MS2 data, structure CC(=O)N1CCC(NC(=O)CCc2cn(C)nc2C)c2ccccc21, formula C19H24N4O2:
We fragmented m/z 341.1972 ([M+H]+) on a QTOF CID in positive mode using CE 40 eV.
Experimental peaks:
109.077 [2.6] [C6H9N2+] 115.055 [3.9] [C9H7+] 117.059 [4.0] [C8H7N+] 130.066 [4.6] [C9H8N+] 132.081 [100.0] [C9H10N+] 156.082 [8.2] [C11H10N+] 174.092 [37.3] [C11H12NO+]
